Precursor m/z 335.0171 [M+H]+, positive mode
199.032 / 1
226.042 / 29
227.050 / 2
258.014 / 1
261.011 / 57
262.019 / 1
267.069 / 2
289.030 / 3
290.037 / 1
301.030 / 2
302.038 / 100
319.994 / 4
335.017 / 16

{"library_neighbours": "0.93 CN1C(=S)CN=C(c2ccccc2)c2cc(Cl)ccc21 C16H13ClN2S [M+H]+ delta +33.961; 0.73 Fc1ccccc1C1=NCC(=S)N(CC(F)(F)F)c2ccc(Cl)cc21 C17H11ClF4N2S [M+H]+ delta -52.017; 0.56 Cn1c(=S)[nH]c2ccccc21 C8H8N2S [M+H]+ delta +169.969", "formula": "C16H12Cl2N2S", "fragments": "319.994 C15H10Cl2N2S+, 261.011 C14H9Cl2N+, 226.042 C14H9ClN+", "smiles": "c1cccc(C2=NCC(=S)N(C)c3ccc(Cl)cc32)c1Cl", "instrument": "Orbitrap ID-X", "collision_energy": "45% (normalized)"}
